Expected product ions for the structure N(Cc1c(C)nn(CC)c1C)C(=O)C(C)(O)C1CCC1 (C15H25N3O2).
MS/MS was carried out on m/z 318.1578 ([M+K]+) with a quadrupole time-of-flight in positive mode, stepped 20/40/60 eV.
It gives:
m/z 318.156 I 1.00; m/z 124.040 I 0.77; m/z 82.029 I 0.59; m/z 152.082 I 0.05; m/z 195.124 I 0.05; m/z 193.109 I 0.03
CCS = 173.7
